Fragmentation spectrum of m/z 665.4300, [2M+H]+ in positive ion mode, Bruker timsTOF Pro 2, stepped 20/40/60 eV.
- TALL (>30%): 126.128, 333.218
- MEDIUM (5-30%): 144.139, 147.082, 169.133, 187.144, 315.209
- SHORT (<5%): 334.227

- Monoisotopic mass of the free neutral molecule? 332.2100
- Anyone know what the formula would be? C19H28N2O3
- Formula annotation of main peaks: 333.218 C19H29N2O3+, 169.133 C9H17N2O+, 147.082 C10H11O+, 144.139 C8H18NO+, 126.128 C8H16N+
- Best-matching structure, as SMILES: COc1cccc2c1CCC2NC(=O)N1CC(C)(C)OC(C)(C)C1
